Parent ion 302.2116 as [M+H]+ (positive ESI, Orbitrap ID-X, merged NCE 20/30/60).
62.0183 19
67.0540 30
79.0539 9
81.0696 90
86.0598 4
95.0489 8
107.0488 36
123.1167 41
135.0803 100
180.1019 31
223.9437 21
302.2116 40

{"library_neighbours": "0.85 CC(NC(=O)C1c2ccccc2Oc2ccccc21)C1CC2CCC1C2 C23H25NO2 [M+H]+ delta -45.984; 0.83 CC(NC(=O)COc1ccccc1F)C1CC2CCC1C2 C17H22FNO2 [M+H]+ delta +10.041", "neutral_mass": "301.2042", "formula": "C19H27NO2", "fragments": "135.0803 C9H11O+; 123.1167 C9H15+; 81.0696 C6H9+", "groups": "amide; benzene ring", "smiles": "CCC(Oc1ccccc1)C(=O)NC(C)C1CC2CCC1C2"}
